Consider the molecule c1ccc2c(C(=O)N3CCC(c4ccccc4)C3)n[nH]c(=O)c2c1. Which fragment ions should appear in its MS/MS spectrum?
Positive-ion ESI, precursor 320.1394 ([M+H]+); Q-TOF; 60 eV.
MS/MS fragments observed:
|mass|int|Annotation|
|---|---|---|
|90.0343|100||
|117.0455|32|C7H5N2+|
|145.0401|29|C8H5N2O+|
|91.0547|12|C7H7+|
|116.0623|3|C9H8+|
Ion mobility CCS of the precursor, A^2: 177.3
